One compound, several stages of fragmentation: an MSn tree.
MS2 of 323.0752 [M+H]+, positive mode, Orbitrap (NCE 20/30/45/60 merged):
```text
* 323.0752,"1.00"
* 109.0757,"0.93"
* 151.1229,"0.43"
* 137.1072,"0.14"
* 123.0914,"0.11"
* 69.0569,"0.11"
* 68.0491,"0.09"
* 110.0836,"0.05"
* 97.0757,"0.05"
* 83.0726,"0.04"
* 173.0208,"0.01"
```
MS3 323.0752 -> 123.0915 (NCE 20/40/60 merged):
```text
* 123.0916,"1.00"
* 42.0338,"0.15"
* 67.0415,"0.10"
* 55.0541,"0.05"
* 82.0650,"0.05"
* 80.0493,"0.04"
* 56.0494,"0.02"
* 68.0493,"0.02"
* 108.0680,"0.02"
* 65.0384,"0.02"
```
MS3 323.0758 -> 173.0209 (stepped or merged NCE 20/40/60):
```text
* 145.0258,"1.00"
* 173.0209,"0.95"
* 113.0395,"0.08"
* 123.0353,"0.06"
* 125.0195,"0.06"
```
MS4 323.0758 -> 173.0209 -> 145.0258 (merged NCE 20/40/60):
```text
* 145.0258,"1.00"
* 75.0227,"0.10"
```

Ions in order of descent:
C15H20BrN2O+ -(C8H9BrO)-> C7H11N2+
FORMULA: C15H19BrN2O
SMILES: Cc1n[nH]c(C)c1CCCCOc1ccc(Br)cc1
